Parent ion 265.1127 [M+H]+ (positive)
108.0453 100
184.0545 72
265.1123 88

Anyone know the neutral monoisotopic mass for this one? 264.1045. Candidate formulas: C6H15F3N4O4 (+3.3 ppm), C12H16N4OS (+3.6 ppm), C10H18FN2O3P (+5.7 ppm), C14H14F2N2O (-7.6 ppm); 20 CHNOPSFCl formulas within 10 ppm. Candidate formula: C12H16N4OS. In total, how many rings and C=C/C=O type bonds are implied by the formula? 7. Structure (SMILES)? CC(C)Cc1nnc(NC(=O)c2cccn2C)s1. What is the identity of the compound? 1-methyl-N-[5-(2-methylpropyl)-1,3,4-thiadiazol-2-yl]-1H-pyrrole-2-carboxamide. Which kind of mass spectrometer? Bruker timsTOF Pro 2. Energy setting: 20 eV. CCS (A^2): 162.2.
